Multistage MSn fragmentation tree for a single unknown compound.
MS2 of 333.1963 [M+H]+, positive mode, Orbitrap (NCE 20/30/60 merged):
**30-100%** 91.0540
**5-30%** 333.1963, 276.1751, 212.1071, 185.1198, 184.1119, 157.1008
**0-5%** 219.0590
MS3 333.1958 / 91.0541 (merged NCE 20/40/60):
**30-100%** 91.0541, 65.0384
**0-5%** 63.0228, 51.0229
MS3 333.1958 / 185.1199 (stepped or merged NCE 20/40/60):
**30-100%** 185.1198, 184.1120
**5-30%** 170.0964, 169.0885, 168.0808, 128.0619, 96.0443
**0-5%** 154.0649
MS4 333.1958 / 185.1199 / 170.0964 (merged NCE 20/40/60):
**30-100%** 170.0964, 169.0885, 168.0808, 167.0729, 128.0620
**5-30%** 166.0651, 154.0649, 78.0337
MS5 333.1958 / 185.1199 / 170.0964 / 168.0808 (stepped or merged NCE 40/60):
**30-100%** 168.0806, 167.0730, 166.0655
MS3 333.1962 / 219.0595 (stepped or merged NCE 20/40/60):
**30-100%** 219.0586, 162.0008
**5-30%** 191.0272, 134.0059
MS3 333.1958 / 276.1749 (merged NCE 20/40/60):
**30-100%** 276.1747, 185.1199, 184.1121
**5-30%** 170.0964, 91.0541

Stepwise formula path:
C22H25N2O+, minus C15H18N2O gives C7H7+
C22H25N2O+, minus C9H10NO gives C13H15N+, minus CH3 gives C12H12N+, minus H2 gives C12H10N+
C22H25N2O+, minus C2H3NO gives C20H22N+
Question: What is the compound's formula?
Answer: C22H24N2O
Question: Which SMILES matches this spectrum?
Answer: Cc1ccc(-c2cc(C(=O)N(C)Cc3ccccc3)c(C)[nH]2)cc1C
